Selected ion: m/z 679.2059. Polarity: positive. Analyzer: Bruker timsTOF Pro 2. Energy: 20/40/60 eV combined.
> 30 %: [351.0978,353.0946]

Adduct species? [2M+Na]+
What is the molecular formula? C17H17ClN4O
Q: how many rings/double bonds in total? 11
